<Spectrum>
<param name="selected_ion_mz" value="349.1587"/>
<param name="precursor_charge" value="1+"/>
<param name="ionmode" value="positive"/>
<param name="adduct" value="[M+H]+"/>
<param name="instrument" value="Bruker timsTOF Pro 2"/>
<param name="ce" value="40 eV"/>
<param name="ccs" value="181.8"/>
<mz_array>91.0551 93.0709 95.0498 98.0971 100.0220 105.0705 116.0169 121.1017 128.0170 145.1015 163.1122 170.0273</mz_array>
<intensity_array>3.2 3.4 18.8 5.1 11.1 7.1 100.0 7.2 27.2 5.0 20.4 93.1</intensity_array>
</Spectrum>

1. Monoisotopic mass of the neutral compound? 348.1508
2. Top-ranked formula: C18H24N2O3S
3. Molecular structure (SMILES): Cc1ccc(C2CCCCCN2C(=O)CCn2c(C)csc2=O)o1
